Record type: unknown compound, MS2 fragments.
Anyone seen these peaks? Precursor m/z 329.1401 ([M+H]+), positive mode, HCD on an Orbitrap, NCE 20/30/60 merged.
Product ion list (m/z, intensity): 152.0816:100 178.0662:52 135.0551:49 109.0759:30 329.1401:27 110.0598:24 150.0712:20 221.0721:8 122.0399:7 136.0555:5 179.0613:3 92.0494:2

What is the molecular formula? C17H17FN4O2. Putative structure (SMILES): Cc1cccnc1NC(=O)NC1CC(=O)N(c2cccc(F)c2)C1.
